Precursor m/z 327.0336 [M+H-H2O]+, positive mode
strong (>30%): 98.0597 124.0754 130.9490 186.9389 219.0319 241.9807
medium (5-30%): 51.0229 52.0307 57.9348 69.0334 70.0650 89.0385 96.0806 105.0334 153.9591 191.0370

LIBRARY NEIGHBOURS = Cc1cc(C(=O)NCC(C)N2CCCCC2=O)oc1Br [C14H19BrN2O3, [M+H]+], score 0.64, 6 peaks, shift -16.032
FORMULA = C13H17BrN2O4
FRAGMENTS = 186.9389 C6H4BrO2+; 130.9490 C4H4Br+; 124.0754 C7H10NO+
SMILES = Cc1cc(C(=O)NCC(O)CN2CCCC2=O)oc1Br
INSTRUMENT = Orbitrap ID-X, MSn scans merged into one pseudo-MS2
COLLISION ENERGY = NCE 20/30/40/60 merged
